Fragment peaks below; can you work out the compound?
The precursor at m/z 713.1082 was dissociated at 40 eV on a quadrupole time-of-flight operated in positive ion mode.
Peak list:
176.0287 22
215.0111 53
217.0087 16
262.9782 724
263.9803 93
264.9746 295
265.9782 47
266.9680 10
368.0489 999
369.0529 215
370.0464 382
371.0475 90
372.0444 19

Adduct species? [2M+Na]+
The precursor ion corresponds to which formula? C36H32Cl2N2NaO4S2+
Suggest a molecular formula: C18H16ClNO2S
In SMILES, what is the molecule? Cc1ccc(CS(=O)Cc2coc(-c3ccccc3Cl)n2)cc1
